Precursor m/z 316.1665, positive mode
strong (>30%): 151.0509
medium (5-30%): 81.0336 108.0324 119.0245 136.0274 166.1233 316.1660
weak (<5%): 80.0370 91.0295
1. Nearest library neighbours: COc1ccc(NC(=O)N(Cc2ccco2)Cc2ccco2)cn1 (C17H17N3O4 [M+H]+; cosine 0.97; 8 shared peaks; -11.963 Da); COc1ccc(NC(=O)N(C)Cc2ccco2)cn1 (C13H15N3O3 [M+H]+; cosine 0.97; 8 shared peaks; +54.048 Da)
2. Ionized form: [M+H]+
3. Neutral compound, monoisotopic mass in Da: 315.1583
4. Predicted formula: C17H21N3O3
5. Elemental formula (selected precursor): C17H22N3O3+
6. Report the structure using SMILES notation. COc1ccc(NC(=O)N(Cc2ccco2)C2CCCC2)cn1
7. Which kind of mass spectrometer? Bruker timsTOF Pro 2
8. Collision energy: stepped 20/40/60 eV
9. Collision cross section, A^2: 178.6
